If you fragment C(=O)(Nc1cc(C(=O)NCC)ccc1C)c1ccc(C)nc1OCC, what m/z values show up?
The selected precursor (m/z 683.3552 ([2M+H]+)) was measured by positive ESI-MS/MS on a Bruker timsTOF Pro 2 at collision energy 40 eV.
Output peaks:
136.0402; I=12 | 164.0713; I=8 | 179.1192; I=2 | 269.0929; I=15 | 296.1401; I=7 | 297.1248; I=100 | 314.1506; I=5 | 342.1827; I=66
